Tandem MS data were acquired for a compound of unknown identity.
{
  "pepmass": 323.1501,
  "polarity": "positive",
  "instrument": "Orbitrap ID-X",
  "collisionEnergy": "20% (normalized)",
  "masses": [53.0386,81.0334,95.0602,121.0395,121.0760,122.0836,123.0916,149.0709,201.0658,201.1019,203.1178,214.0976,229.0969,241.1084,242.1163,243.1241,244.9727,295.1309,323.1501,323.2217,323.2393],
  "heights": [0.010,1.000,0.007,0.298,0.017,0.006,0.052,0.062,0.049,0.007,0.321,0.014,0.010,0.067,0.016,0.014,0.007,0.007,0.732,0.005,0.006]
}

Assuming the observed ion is [M+H]+, M is 323.1501 - 1.0073 = 322.1428 Da.
21 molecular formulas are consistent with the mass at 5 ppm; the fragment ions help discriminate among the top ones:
C18H18N4O2 -0.5 ppm, 100%
C9H20FN8O2P -0.8 ppm, 100%
C15H19FN4O3 -4.0 ppm, 96%
C11H15FN10O +4.3 ppm, 96%
Equal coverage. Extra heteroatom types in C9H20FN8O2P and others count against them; C18H18N4O2 stands (-0.5 ppm, RDBE 12).
Proposed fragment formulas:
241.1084 C13H13N4O+, loss of C5H6O
149.0709 C8H9N2O+, loss of C10H10N2O
123.0916 C7H11N2+, loss of C11H8N2O2
121.0395 C6H5N2O+, loss of C12H14N2O
81.0334 C5H5O+, loss of C13H14N4O
Conclusion: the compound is c12c(nn(C)c1C(=O)N(Cc1ccco1)c1ccccn1)CCC2, formula C18H18N4O2.
